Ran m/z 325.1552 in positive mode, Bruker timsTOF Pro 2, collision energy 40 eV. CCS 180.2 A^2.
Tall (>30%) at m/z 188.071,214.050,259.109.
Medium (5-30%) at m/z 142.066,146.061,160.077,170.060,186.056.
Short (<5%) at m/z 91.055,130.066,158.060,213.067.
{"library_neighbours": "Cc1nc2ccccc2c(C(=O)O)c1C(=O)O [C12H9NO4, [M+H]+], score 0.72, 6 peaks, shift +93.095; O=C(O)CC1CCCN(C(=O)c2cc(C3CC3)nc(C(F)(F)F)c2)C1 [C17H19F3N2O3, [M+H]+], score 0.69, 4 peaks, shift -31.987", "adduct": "[M+H-H2O]+", "formula": "C19H22N2O4", "fragments": "259.109 C14H15N2O3+, 214.050 C12H8NO3+, 188.071 C11H10NO2+", "smiles": "CCNC(=O)c1ccc(C)c(NC(=O)C2C3C=CC(C3)C2C(=O)O)c1"}
